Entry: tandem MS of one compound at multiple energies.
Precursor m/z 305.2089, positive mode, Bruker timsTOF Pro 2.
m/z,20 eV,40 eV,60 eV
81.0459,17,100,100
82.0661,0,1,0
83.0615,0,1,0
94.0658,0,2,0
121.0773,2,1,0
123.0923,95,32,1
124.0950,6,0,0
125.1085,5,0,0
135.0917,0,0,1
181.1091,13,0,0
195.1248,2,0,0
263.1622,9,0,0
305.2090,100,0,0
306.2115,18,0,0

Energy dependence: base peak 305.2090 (C15H25N6O+) at low CE -> 81.0459 (C4H5N2+) at high CE.
Precursor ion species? [M+H]+. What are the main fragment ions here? 181.1091 C8H13N4O+; 123.0923 C7H11N2+; 81.0459 C4H5N2+. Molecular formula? C15H24N6O. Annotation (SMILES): COC1CN(Cc2ccnn2C(C)C)CC1c1cn(C)nn1.
